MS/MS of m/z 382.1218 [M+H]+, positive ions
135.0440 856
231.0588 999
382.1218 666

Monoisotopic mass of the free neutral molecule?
381.1147
Formula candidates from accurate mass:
C10H23ClF2N5O4P (+0.3 ppm), C20H19N3O3S (-0.5 ppm), C18H21FNO5P (+1.0 ppm), C16H23F3NO2PS (+1.6 ppm), C28H15NO (-2.2 ppm); 61 CHNOPSFCl formulas within 5 ppm
Give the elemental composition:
C20H19N3O3S
What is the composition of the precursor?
C20H20N3O3S+
Note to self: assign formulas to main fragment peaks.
231.0588 C12H11N2OS+; 135.0440 C8H7O2+
Marker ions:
135.0440 = methylenedioxybenzyl or methoxybenzoyl
Output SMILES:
Cc1ccccc1-n1ccnc1SCC(=O)NCc1ccc2c(c1)OCO2
Which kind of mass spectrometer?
Orbitrap ID-X
Energy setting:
NCE 20%
